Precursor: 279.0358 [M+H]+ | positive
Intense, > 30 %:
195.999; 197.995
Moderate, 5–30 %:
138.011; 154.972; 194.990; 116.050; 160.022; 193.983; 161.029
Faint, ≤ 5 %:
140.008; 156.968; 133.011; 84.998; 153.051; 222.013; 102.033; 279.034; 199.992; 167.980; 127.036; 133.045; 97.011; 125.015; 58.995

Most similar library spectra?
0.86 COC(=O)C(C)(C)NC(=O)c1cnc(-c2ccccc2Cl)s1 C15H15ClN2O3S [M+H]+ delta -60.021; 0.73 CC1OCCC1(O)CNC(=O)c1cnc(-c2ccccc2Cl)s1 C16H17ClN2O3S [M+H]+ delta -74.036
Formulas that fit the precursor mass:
C13H11ClN2OS (+1.7 ppm), C9H10O10 (+4.1 ppm), C10H9ClF2N2O3 (+5.6 ppm), C14H12ClO2P (+7.8 ppm); 56 CHNOPSFCl formulas within 10 ppm
Determine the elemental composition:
C13H11ClN2OS
What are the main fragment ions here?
195.999 C9H7ClNS+; 193.983 C9H5ClNS+; 160.022 C9H6NS+
In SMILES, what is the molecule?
O=C(NC1CC1)c1cnc(-c2ccccc2Cl)s1
Which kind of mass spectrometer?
Bruker timsTOF Pro 2
Energy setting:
40 eV
CCS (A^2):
161.2
